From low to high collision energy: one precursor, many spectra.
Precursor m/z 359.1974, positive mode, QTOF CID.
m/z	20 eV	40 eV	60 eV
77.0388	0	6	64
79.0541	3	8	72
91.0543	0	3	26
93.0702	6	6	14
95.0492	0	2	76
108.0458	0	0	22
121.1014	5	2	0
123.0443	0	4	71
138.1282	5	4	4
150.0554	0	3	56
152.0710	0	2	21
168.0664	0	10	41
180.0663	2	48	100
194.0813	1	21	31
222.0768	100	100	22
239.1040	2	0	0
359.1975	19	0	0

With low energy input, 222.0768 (C11H12NO4+) is the prominent product ion; with high energy input, 180.0663 (C9H10NO3+) is.
1. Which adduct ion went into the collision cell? [M+H]+
2. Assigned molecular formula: C20H26N2O4
3. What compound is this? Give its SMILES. O=C1C2C3CCC(O3)C2C(=O)N1CCC(=O)N1CC(C2CC2)C1C1CC1
